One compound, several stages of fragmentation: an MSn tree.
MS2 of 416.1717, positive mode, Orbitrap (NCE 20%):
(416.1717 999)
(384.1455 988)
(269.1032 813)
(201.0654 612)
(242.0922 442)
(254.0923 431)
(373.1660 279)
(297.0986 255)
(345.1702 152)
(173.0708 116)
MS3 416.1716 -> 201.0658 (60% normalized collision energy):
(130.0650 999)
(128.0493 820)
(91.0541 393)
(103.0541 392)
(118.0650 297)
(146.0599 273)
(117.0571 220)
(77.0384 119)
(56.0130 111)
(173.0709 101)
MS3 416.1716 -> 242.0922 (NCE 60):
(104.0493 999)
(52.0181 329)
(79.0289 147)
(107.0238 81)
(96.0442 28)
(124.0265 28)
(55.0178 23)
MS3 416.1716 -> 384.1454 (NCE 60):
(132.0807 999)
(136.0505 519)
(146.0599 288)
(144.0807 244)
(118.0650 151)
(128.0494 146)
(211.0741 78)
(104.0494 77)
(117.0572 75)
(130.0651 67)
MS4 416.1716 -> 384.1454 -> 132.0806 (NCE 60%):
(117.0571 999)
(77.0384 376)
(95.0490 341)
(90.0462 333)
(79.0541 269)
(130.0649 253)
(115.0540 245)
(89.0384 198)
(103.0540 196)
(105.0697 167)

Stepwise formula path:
C23H22N5O3+ -(CH4O)-> C22H18N5O2+ -(C13H8N4O2)-> C9H10N+
- Which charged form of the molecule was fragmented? [M+H]+
- Which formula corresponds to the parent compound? C23H21N5O3
- Annotation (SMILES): COCc1cc2nn(CC(=O)N3CCc4ccccc43)c(=O)n2c(-c2ccccc2)n1
